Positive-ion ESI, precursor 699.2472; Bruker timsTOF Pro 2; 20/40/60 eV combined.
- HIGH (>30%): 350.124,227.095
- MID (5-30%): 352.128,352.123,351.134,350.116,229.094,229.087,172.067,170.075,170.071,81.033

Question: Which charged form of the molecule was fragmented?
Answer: [2M+H]+
Question: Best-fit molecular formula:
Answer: C17H20ClN3O3
Question: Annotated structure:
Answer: CC(Cc1cccc(Cl)c1)NC(=O)CNC(=O)NCc1ccco1
